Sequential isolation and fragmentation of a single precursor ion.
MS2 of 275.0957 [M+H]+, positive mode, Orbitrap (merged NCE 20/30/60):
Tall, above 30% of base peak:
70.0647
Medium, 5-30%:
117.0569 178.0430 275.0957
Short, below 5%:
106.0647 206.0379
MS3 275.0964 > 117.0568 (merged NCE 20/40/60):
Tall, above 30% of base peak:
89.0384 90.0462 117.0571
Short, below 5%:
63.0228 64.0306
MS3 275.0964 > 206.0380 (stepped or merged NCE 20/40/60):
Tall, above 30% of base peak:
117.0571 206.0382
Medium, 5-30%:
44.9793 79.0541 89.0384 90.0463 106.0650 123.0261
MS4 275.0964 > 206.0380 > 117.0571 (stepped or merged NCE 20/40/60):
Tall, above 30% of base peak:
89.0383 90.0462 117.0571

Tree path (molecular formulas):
C13H15N4OS+ -(C4H7N)-> C9H8N3OS+
Question: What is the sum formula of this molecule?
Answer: C13H14N4OS
Question: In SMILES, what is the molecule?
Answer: O=C(Nc1snnc1-c1ccccc1)C1CCCN1
